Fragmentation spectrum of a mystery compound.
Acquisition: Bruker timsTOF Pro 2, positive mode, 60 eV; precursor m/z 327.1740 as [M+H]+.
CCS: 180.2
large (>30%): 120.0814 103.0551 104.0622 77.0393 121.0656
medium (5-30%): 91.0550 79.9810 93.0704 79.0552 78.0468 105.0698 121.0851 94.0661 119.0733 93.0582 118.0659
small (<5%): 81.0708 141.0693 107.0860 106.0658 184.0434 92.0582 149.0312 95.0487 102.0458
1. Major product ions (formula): 120.0814 C8H10N+, 104.0622 C8H8+, 103.0551 C8H7+, 91.0550 C7H7+, 77.0393 C6H5+
2. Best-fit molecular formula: C16H26N2O3S
3. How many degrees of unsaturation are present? 5
4. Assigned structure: CC(NCC1(C(O)C(C)C)CC1)c1ccc(S(N)(=O)=O)cc1
